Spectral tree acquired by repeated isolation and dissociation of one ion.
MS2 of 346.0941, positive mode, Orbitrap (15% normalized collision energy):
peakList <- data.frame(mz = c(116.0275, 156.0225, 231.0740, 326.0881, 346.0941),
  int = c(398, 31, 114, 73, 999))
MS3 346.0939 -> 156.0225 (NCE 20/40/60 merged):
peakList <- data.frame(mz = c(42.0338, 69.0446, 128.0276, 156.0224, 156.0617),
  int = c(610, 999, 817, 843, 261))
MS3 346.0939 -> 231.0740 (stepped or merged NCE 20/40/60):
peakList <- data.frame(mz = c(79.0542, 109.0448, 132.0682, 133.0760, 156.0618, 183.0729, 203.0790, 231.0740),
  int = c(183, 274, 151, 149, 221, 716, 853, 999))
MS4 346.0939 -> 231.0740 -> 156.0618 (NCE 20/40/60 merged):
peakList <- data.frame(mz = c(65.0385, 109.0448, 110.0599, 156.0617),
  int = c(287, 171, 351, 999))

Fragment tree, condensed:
C13H15F3N5OS+ -(C8H9F3N2)-> C5H6N3OS+
C13H15F3N5OS+ -(C3H5N3S)-> C10H10F3N2O+ -(C2H2FNO)-> C8H8F2N+
1. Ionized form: [M+H]+
2. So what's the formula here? C13H14F3N5OS
3. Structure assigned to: N-(5-methyl-1,3,4-thiadiazol-2-yl)-2-[3-(trifluoromethyl)-4,5,6,7-tetrahydro-1H-indazol-1-yl]acetamide
4. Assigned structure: Cc1nnc(NC(=O)Cn2nc(C(F)(F)F)c3c2CCCC3)s1
